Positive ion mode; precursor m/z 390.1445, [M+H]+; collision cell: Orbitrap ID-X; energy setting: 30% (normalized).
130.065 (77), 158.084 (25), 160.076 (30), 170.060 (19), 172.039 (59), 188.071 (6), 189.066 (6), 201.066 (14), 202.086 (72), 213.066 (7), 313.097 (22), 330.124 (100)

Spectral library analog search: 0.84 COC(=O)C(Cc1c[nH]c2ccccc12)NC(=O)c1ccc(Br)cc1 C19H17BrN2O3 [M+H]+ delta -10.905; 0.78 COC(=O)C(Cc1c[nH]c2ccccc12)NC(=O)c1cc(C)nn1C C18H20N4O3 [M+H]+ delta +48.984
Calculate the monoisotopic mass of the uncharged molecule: 389.1376
Which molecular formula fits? C22H19N3O4
Annotate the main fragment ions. 330.124 C20H16N3O2+; 202.086 C12H12NO2+; 172.039 C10H6NO2+; 160.076 C10H10NO+; 130.065 C9H8N+
Compound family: Organic acids and derivatives > Carboxylic acids and derivatives
Groups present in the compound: ester; amide; methoxy; benzene ring; pyridine; indole
Please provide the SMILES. COC(=O)C(Cc1c[nH]c2ccccc12)NC(=O)c1cc(=O)[nH]c2ccccc12
